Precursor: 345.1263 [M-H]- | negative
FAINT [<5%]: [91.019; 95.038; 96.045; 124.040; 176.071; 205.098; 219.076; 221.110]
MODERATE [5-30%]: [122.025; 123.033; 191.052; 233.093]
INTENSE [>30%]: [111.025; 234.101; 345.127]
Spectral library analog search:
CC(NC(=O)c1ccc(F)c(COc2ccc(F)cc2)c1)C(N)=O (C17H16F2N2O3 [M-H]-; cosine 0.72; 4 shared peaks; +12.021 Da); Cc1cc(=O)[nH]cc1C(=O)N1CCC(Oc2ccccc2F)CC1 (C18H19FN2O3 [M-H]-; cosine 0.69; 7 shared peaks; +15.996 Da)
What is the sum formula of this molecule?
C18H19FN2O4
Q: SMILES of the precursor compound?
CN1CC(NC(=O)c2ccc(COc3ccc(F)cc3)o2)CCC1=O
Instrument:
Bruker timsTOF Pro 2
CE:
20/40/60 eV combined
CCS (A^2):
189.1
